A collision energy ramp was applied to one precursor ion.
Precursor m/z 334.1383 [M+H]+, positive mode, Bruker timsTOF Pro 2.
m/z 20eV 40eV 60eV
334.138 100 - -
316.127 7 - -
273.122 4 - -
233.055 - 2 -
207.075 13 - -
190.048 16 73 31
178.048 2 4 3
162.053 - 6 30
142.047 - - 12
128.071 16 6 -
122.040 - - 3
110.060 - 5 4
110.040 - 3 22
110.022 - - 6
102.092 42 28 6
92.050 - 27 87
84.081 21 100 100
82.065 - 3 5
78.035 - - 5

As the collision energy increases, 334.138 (C14H19F3N3O3+) gives way to 84.081 (C5H10N+) as the dominant ion.
Q: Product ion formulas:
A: 207.075 C8H10F3N2O+, 190.048 C8H7F3NO+, 162.053 C7H7F3N+, 142.047 C7H6F2N+, 128.071 C6H10NO2+, 102.092 C5H12NO+, 92.050 C6H6N+, 84.081 C5H10N+
Q: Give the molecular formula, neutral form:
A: C14H18F3N3O3
Q: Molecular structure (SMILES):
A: C(Oc1ncccc1CNC(=O)N1CCCC(O)C1)C(F)(F)F
